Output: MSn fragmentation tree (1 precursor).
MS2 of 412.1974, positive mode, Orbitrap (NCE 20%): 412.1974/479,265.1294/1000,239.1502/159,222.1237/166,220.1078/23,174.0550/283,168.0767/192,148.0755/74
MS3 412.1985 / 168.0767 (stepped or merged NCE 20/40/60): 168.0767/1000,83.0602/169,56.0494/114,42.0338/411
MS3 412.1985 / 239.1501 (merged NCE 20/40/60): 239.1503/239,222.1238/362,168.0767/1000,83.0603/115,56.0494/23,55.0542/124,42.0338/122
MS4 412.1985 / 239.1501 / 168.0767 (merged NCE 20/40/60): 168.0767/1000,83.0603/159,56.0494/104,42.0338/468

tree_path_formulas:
C21H26N5O4+, minus C14H16N2O2 gives C7H10N3O2+
C21H26N5O4+, minus C10H7NO2 gives C11H19N4O2+, minus C4H9N gives C7H10N3O2+
Adduct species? [M+H]+
Which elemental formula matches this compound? C21H25N5O4
Please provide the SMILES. COc1ccc2cc(C(=O)NC3CCN(c4cn(C)c(=O)n(C)c4=O)CC3)[nH]c2c1
